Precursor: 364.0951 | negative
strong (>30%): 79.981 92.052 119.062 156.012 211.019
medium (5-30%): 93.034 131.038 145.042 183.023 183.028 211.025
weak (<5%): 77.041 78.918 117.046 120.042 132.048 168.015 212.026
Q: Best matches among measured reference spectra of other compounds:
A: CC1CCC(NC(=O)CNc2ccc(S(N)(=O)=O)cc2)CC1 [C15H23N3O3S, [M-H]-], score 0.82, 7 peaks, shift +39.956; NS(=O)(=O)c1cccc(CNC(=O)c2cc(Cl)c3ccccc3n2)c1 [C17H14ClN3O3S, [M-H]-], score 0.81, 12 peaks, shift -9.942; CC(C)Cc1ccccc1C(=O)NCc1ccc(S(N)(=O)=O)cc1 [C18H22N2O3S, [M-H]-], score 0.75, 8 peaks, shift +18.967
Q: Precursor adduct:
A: [M-H]-
Q: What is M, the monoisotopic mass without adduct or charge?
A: 365.1021
Q: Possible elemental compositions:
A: C20H11N7O (-0.4 ppm), C14H18F3N3O3S (+0.8 ppm), C12H15N9O3S (+1.4 ppm), C9H16F5N7OS (-9.2 ppm); 114 CHNOPSFCl formulas within 10 ppm
Q: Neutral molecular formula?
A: C14H18F3N3O3S
Q: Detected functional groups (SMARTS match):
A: sulfonamide, urea, benzene ring, piperidine, trifluoromethyl
Q: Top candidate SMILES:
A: NS(=O)(=O)c1cccc(CNC(=O)N2CCC(C(F)(F)F)CC2)c1
Q: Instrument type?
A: Bruker timsTOF Pro 2
Q: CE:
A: 60 eV
Q: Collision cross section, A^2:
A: 177.1
